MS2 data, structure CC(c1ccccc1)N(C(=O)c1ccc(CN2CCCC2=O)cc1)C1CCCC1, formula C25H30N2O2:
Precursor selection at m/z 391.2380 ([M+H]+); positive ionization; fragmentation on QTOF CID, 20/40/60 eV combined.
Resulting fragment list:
77.039 43
79.054 46
91.054 83
98.060 99
103.054 34
105.070 438
106.066 276
134.060 300
174.128 24
202.087 325
202.123 51
219.113 136
287.176 999
391.238 30
